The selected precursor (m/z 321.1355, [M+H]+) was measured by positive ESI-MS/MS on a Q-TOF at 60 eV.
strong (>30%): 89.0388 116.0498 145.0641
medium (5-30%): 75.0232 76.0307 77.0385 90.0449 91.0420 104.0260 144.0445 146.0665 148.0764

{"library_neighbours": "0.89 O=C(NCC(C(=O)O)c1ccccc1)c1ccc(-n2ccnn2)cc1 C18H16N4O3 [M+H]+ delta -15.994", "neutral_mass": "320.1273", "formula": "C18H16N4O2", "smiles": "O=C(c1ccc(-n2ccnn2)cc1)N1CCCc2cccc(O)c21", "name": "1-[4-(1H-1,2,3-triazol-1-yl)benzoyl]-1,2,3,4-tetrahydroquinolin-8-ol"}
